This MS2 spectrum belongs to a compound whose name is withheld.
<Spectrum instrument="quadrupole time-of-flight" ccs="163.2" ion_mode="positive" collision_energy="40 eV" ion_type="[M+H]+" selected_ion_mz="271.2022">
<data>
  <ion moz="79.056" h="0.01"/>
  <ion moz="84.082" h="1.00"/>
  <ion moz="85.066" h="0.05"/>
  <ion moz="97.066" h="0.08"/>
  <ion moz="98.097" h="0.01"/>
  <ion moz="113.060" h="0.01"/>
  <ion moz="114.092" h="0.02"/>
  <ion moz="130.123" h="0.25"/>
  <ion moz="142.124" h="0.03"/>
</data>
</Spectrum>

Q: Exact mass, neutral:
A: 270.1943
Q: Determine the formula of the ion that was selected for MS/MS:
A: C14H27N2O3+
Q: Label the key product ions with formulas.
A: 130.123 C7H16NO+, 97.066 C6H9O+, 84.082 C5H10N+
Q: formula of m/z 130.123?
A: C7H16NO+
Q: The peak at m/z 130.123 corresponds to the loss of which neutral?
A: C7H11NO2
Q: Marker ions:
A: 84.082 = tetrahydropyridinium (piperidine type)
Q: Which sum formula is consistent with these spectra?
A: C14H26N2O3
Q: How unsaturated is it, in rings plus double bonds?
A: 3
Q: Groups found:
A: amide, primary amine, piperidine
Q: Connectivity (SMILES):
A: CCOC1CCCN(C(=O)C2(CN)CCOCC2)C1
